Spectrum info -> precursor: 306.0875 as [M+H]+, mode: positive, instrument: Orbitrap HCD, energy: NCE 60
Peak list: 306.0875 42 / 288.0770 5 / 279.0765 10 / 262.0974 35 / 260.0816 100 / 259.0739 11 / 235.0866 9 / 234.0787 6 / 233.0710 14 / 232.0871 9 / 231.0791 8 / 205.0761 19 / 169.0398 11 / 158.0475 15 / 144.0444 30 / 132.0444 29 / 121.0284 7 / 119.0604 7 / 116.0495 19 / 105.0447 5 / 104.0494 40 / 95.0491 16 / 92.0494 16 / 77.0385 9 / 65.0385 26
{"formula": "C17H11N3O3", "groups": "carboxylic acid; aniline nitrogen; benzene ring; furan; pyrimidine", "smiles": "O=C(O)c1cccc(Nc2ncnc3c2oc2ccccc23)c1"}
